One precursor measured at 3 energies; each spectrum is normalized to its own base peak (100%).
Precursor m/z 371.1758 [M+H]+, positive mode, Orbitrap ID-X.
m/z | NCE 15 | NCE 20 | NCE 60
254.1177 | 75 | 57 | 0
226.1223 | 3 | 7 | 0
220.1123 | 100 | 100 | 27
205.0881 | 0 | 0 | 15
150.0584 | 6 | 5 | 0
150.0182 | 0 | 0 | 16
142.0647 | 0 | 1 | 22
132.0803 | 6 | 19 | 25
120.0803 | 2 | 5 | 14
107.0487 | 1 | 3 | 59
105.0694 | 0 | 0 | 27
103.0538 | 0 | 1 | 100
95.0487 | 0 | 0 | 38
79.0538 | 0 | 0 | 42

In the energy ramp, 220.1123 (C16H14N+) starts as the base peak and 103.0538 (C8H7+) ends as it.
- Give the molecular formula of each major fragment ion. 254.1177 C16H16NO2+; 220.1123 C16H14N+; 205.0881 C15H11N+; 142.0647 C10H8N+; 132.0803 C9H10N+; 120.0803 C8H10N+; 107.0487 C7H7O+; 105.0694 C8H9+
- Give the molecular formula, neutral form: C24H22N2O2
- Assigned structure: O=C(COc1ccccc1)NCC(c1ccccc1)c1c[nH]c2ccccc12
